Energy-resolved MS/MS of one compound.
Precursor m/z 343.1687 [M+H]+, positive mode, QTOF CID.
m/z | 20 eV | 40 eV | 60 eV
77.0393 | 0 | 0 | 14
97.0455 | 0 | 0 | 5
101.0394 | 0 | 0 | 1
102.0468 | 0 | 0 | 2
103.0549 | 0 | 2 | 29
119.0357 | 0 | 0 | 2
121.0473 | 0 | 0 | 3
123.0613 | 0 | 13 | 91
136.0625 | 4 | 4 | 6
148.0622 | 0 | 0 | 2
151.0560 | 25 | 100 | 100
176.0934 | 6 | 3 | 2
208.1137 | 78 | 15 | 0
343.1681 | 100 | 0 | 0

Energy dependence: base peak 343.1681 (C17H20FN6O+) at low CE -> 151.0560 (C9H8FO+) at high CE.
1. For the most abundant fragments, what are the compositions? 208.1137 C12H15FNO+; 151.0560 C9H8FO+; 123.0613 C8H8F+
2. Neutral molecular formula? C17H19FN6O
3. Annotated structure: Cc1cc(C(=O)NCCCn2cnc3c(N)ncnc32)cc(C)c1F
4. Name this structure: N-[3-(6-amino-9H-purin-9-yl)propyl]-4-fluoro-3,5-dimethylbenzamide
